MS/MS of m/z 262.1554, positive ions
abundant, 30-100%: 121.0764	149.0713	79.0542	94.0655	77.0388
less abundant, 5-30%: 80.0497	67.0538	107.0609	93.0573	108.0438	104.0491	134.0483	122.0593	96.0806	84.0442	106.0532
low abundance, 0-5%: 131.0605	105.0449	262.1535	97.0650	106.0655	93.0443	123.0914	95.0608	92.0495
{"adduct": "[M+H]+", "neutral_mass": "261.1477", "formula": "C14H19N3O2", "fragments": "149.0713 C8H9N2O+, 121.0764 C7H9N2+, 79.0542 C6H7+", "groups": "amide, pyrazole", "smiles": "Cn1cc(C2CC2C(=O)NC2CC3CCC2O3)cn1", "instrument": "Bruker timsTOF Pro 2", "collision_energy": "40 eV", "ccs": "175.9"}
